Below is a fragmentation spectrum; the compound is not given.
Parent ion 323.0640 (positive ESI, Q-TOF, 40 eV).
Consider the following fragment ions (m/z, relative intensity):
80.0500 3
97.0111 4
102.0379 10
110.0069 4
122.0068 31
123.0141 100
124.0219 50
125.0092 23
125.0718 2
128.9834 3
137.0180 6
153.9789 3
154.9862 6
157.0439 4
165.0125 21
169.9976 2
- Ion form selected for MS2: [M+H]+
- Elemental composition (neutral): C13H14N4O2S2
- Any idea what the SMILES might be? Cc1ccsc1-c1nnc(SCc2noc(C(C)C)n2)o1
- What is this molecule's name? 2-(3-methylthiophen-2-yl)-5-({[5-(propan-2-yl)-1,2,4-oxadiazol-3-yl]methyl}sulfanyl)-1,3,4-oxadiazole
